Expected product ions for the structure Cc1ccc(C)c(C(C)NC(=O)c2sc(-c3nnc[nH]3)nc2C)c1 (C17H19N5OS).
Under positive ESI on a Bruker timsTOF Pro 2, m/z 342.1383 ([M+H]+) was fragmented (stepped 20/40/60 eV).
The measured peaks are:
m/z:112.023; y:23
m/z:133.102; y:4
m/z:137.018; y:3
m/z:139.033; y:3
m/z:165.022; y:5
m/z:167.039; y:29
m/z:193.018; y:12
m/z:210.045; y:70
m/z:342.139; y:100
CCS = 189.8
